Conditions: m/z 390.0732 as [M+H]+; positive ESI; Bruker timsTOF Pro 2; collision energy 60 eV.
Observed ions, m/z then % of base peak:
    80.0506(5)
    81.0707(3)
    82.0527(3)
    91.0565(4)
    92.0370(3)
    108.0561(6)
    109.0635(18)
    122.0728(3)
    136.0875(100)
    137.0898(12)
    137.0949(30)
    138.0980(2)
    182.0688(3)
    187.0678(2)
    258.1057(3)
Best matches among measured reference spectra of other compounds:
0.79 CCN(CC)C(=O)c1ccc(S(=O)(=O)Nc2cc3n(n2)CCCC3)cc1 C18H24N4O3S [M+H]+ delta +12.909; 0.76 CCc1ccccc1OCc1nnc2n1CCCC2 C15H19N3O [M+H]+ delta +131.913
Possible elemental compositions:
C15H14F3N3O4S (+0.5 ppm), C16H10F3N7S (-2.9 ppm), C15H12ClN7O4 (+5.1 ppm), C14H16ClN3O8 (+8.6 ppm), C10H20ClF4N3O2S2 (+9.7 ppm); 178 CHNOPSFCl formulas within 10 ppm
Best-fit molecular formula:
C15H14F3N3O4S
Main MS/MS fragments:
136.0875 C7H10N3+, 108.0561 C5H6N3+, 92.0370 C5H4N2+
Q: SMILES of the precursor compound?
O=C(O)c1ccc(S(=O)(=O)Nc2cc3n(n2)CCCC3)cc1C(F)(F)F
Identify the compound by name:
4-({4H,5H,6H,7H-pyrazolo[1,5-a]pyridin-2-yl}sulfamoyl)-2-(trifluoromethyl)benzoic acid
